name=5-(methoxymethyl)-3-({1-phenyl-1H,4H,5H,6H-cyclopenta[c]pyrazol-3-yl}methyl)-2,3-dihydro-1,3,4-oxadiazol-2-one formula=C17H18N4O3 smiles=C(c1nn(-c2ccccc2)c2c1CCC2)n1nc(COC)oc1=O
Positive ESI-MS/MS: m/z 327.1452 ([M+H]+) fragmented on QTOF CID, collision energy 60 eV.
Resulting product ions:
<67.0543, 21>
<77.0385, 100>
<104.0496, 26>
<115.0545, 19>
<117.0576, 68>
<128.0499, 31>
<129.0700, 20>
<130.0658, 46>
<142.0650, 22>
<156.0814, 91>
<167.0726, 23>
<168.0773, 35>
<170.0966, 25>
<181.0772, 22>
<182.0848, 26>
<195.0922, 20>
<197.1074, 52>
